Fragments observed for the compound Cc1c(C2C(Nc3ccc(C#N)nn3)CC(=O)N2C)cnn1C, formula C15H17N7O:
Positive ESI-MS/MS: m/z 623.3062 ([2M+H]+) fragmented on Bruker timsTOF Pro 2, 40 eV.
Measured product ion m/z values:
big peaks, above 30% of base peak: 216.089 281.115 312.156
mid-size peaks, 5-30%: 97.075 192.115
small peaks, below 5%: 96.045
Collision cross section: 243.7
